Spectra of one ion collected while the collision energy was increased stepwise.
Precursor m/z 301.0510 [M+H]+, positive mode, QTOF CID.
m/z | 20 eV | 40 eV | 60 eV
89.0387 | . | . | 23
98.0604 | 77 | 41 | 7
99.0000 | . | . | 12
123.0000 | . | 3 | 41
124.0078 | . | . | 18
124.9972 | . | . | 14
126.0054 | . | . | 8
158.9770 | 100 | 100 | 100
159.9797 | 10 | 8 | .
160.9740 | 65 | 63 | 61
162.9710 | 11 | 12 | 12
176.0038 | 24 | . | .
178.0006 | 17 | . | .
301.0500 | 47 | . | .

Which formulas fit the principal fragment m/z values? 176.0038 C7H8Cl2N+; 158.9770 C7H5Cl2+; 124.0078 C7H5Cl+; 123.0000 C7H4Cl+; 98.0604 C5H8NO+; 89.0387 C7H5+. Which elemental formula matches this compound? C13H14Cl2N2O2. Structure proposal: c1(CNC(=O)C2CCCC(=O)N2)ccc(Cl)cc1Cl.
